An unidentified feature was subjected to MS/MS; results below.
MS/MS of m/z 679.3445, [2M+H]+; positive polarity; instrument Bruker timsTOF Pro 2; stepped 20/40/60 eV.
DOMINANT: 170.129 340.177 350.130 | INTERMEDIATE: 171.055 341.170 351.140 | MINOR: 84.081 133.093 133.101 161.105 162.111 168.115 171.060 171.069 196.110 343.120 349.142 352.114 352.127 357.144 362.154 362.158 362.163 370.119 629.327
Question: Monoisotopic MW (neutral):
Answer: 339.1695
Question: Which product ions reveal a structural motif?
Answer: 84.081 = tetrahydropyridinium (piperidine type)
Question: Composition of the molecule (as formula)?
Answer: C18H21N5O2
Question: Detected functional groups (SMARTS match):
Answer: amide; urea; benzene ring; piperidine; pyrazole
Question: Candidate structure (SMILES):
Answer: c1[nH]nc(-c2ccccc2)c1C(=O)N1CCCC(N2CCNC2=O)C1
